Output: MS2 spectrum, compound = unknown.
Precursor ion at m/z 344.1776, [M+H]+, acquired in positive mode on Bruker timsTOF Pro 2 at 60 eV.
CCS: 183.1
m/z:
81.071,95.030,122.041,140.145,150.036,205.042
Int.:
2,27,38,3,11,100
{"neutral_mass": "343.1696", "precursor_ion": "C19H23FN3O2+", "fragments": "205.042 C10H6FN2O2+, 140.145 C9H18N+, 95.030 C6H4F+", "formula": "C19H22FN3O2", "rdbe": "10", "groups": "amide; phenol; benzene ring; pyrrolidine; pyrazole; aryl fluoride", "smiles": "CC1(C)CN(C(=O)c2nn(-c3cccc(F)c3)cc2O)C2CCCC21", "name": "rac-3-[(3aR,6aR)-3,3-dimethyl-octahydrocyclopenta[b]pyrrole-1-carbonyl]-1-(3-fluorophenyl)-1H-pyrazol-4-ol"}
